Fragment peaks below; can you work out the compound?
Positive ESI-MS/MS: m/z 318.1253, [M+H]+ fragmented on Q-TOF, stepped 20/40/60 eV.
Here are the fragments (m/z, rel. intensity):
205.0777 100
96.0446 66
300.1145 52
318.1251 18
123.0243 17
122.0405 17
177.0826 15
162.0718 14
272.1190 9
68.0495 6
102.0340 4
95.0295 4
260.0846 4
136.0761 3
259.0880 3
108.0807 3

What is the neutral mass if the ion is [M+H]+? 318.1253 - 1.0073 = 317.1180 Da.
Entry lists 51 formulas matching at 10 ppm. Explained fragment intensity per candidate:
C16H16FN3O3 +1.4 ppm, 100%
C14H21FNO4P -3.8 ppm, 99%
C10H17FN7O2P +4.7 ppm, 100%
C9H13F2N9O2 +6.3 ppm, 100%
Fragment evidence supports C16H16FN3O3 and C9H13F2N9O2 equally; accepted formula C16H16FN3O3 at +1.4 ppm with RDBE 10.
Reading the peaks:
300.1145 C16H15FN3O2+, loss of water (H2O)
272.1190 C15H15FN3O+, loss of CH2O2
205.0777 C11H10FN2O+, loss of C5H7NO2
177.0826 C10H10FN2+, loss of C6H7NO3
96.0446 C5H6NO+, loss of C11H11FN2O2
95.0295 C6H4F+, loss of C10H13N3O3
68.0495 C4H6N+, loss of C12H11FN2O3
Substructure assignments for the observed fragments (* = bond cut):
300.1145 *C(C=C)C(=O)N1CC(C)(c2nnc(-c3ccccc3F)o2)C1
96.0446 *C(=O)N1CC(*)(C)C1
95.0295 *c1ccccc1F
68.0495 *N1CC(*)(C)C1
What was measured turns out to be C=CC(O)C(=O)N1CC(C)(c2nnc(-c3ccccc3F)o2)C1, i.e. C16H16FN3O3.
